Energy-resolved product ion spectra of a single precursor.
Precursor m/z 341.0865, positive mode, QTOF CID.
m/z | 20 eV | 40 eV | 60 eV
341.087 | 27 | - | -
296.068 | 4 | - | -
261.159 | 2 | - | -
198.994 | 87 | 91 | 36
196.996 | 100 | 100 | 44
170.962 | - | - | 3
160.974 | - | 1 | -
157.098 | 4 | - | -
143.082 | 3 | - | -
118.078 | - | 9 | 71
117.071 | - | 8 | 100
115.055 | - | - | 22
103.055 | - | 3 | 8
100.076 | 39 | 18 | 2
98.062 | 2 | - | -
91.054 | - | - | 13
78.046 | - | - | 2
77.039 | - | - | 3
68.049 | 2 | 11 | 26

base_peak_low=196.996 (C9H10Br+); base_peak_high=117.071 (C9H9+)
- Ionization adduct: [M+H]+
- What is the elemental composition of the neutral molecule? C15H21BrN2O2
- Which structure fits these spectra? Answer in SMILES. COC1CNC(C(=O)NCc2c(C)cc(Br)cc2C)C1
